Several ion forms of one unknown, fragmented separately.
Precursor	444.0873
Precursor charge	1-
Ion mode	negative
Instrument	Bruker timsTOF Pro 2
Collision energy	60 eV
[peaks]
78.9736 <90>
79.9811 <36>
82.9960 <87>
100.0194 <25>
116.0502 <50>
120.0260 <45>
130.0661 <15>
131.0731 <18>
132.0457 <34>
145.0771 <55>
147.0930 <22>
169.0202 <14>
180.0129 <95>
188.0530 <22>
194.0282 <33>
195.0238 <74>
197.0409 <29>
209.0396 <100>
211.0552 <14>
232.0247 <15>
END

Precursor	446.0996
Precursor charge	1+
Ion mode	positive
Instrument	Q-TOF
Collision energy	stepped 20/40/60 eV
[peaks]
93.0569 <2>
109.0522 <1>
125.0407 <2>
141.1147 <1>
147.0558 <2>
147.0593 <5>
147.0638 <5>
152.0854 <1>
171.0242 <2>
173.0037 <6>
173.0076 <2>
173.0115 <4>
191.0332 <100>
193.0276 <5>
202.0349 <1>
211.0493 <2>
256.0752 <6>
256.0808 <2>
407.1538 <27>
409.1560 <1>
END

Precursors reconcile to 445.0946 from 444.0873 as [M-H]-, 445.0923 from 446.0996 as [M+H]+.
Which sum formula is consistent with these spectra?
C21H20FN3O3S2
Write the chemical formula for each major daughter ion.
from the [M+H]+ precursor, 256.0752 C10H14N3O3S+, 191.0332 C11H8FS+
Exam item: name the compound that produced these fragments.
N-[(4-fluorophenyl)(thiophen-2-yl)methyl]-2-(5-sulfamoyl-2,3-dihydro-1H-indol-1-yl)acetamide
SMILES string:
NS(=O)(=O)c1ccc2c(c1)CCN2CC(=O)NC(c1ccc(F)cc1)c1cccs1
